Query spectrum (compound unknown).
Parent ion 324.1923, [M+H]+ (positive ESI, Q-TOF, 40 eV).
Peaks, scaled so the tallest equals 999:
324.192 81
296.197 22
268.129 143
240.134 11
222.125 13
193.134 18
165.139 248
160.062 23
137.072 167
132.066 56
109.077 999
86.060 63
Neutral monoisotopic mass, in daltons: 323.1845. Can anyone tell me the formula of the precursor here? C16H26N3O4+. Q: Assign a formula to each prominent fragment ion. 268.129 C12H18N3O4+, 165.139 C10H17N2+, 137.072 C7H9N2O+, 109.077 C6H9N2+, 86.060 C4H8NO+. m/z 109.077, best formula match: C6H9N2+. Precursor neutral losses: C4H8 (butene) to 268.129. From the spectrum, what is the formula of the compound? C16H25N3O4. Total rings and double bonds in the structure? 6. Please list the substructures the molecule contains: carboxylic acid, amide, morpholine, pyrazole. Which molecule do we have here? 4-{2-[3,5-dimethyl-1-(2-methylpropyl)-1H-pyrazol-4-yl]acetyl}morpholine-2-carboxylic acid. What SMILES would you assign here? Cc1nn(CC(C)C)c(C)c1CC(=O)N1CCOC(C(=O)O)C1.
